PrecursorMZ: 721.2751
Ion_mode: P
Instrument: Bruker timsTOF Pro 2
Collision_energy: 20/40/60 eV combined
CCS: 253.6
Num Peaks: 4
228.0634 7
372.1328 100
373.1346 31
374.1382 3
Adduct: [2M+Na]+
Formula: C20H19N3O3
Fragments: 372.1328 C20H19N3NaO3+; 228.0634 C11H11NNaO3+
Groups: amide; benzene ring; pyridine; piperidine; furan
Smiles: O=C(Nc1ccc2ccccc2n1)C1CCCN(C(=O)c2ccco2)C1
